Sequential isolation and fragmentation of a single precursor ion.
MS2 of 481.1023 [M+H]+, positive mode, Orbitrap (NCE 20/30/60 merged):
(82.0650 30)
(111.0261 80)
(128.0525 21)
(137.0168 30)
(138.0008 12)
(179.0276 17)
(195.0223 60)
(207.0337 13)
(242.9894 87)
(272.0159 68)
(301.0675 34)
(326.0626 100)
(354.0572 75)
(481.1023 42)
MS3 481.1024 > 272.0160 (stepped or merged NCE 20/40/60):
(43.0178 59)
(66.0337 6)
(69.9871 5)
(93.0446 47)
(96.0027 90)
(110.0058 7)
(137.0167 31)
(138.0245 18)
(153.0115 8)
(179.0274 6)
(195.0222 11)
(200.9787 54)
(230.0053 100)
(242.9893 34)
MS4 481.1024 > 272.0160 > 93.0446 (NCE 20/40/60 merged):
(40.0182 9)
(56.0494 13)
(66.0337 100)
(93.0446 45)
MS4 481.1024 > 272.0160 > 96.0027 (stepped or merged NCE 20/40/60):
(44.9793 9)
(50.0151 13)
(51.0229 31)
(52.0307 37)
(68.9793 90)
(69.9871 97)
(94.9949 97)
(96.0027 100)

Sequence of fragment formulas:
C20H25N4O4S3+ -(C11H15NOS)-> C9H10N3O3S2+ -(C4H6N3O3S)-> C5H4S+
Elemental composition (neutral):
C20H24N4O4S3
Elucidated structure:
S(=O)(=O)(c1cc(-c2noc(C)n2)sc1C)N1CCC(C(=O)NCCc2cccs2)CC1
